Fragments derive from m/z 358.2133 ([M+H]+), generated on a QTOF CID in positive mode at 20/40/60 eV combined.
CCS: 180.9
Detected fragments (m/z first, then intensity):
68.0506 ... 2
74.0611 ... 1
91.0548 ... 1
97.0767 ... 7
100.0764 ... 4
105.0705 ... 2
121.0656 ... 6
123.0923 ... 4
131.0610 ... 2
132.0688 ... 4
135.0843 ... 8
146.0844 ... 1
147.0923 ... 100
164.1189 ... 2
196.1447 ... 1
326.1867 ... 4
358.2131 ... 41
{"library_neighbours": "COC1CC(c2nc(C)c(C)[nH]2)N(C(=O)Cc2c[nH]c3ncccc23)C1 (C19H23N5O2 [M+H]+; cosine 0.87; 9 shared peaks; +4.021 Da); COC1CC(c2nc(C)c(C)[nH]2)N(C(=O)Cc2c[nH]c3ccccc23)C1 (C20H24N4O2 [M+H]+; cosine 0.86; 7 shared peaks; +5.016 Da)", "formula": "C20H27N3O3", "rdbe": "9", "smiles": "COc1cccc(CCC(=O)N2CC(OC)CC2c2nc(C)c(C)[nH]2)c1", "name": "1-[(2S,4R)-2-(4,5-dimethyl-1H-imidazol-2-yl)-4-methoxypyrrolidin-1-yl]-3-(3-methoxyphenyl)propan-1-one"}
